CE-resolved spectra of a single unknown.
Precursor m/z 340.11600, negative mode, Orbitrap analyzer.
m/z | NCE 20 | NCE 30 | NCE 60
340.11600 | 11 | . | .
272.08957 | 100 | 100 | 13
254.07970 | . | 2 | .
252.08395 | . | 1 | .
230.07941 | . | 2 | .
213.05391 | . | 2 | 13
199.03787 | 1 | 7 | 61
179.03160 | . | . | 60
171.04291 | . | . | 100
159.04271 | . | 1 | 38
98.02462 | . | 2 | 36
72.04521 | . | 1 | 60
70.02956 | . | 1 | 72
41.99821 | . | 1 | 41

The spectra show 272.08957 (C16H12F2NO-) as the strongest signal at low energy, with 171.04291 (C9H6F3-) taking its place at high energy.
1. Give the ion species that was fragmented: [M-H]-
2. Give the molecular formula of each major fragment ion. 272.08957 C16H12F2NO-, 213.05391 C11H8F3O-, 199.03787 C10H6F3O-, 179.03160 C10H5F2O-, 171.04291 C9H6F3-, 159.04271 C8H6F3-, 98.02462 C4H4NO2-, 72.04521 C3H6NO-
3. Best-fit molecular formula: C17H18F3NO3
4. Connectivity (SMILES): CC(O)(CNC(=O)CCc1ccc(C(F)(F)F)cc1)c1ccco1
